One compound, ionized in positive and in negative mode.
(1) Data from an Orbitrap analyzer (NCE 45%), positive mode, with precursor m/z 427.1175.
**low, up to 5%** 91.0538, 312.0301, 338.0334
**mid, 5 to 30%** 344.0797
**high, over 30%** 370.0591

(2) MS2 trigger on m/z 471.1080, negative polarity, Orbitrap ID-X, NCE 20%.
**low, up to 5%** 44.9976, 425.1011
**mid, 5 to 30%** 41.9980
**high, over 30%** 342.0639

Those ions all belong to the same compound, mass 426.1102 from 427.1175 as [M+H]+; 426.1098 from 471.1080 as [M+HCOO]-.
What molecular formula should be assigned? C21H19ClN4O4. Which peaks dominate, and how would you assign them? from the [M+HCOO]- precursor, 425.1011 C21H18ClN4O4-; 342.0639 C17H13ClN3O3-; 41.9980 CNO-. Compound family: Organoheterocyclic compounds > Quinolines and derivatives > Quinoline carboxamides. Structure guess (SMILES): COc1cc2nccc(Oc3ccc(NC(=O)NC4CC4)c(Cl)c3)c2cc1C(N)=O. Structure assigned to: Lenvatinib.
